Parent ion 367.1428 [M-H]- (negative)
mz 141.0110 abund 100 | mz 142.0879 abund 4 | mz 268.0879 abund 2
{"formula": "C18H25ClN2O4", "fragments": "142.0879 C7H12NO2-; 141.0110 C7H6ClO-", "smiles": "Cc1ccc(Cl)c(OC(C)C(=O)N2CCC(N(C)CC(=O)O)CC2)c1", "name": "2-({1-[2-(2-chloro-5-methylphenoxy)propanoyl]piperidin-4-yl}(methyl)amino)acetic acid", "instrument": "Bruker timsTOF Pro 2", "collision_energy": "40 eV", "ccs": "197.5"}
